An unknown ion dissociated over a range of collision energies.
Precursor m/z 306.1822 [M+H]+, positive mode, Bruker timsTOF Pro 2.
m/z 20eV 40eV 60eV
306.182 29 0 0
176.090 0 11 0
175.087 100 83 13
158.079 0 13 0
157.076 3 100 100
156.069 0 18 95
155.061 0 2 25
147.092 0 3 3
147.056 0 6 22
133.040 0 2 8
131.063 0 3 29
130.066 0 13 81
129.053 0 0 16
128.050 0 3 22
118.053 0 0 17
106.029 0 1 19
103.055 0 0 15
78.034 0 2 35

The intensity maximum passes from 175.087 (C10H11N2O+) at low energy to 157.076 (C10H9N2+) at high energy.
fragments: 175.087 C10H11N2O+; 157.076 C10H9N2+; 156.069 C10H8N2+; 155.061 C10H7N2+; 147.056 C8H7N2O+; 131.063 C8H7N2+; 130.066 C9H8N+; 129.053 C6H9O3+
formula: C16H23N3O3
smiles: CC(C)CC(NC(=O)c1cccnc1N1CCCC1)C(=O)O
